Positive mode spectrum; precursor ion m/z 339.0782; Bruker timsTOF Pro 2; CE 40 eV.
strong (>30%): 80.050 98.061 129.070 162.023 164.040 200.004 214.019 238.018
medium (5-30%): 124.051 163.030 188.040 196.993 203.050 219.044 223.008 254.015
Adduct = [M+H]+
Formula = C15H16Cl2N4O
Smiles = C(C)n1cc(C(=O)N2CCc3cc(Cl)cc(Cl)c3C2C)nn1
